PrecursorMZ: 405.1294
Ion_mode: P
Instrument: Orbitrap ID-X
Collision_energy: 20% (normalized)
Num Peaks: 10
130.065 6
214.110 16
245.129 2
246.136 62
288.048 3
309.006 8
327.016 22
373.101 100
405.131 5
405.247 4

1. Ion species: [M+H]+
2. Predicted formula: C20H21FN2O4S
3. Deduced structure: C(CNC(=O)Cn1cc(S(=O)(=O)c2ccc(F)cc2)c2ccccc21)COC
